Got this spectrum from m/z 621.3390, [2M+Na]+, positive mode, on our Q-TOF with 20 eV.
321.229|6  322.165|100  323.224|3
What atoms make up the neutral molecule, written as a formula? C16H21N5O
Q: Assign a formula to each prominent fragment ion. 322.165 C16H21N5NaO+
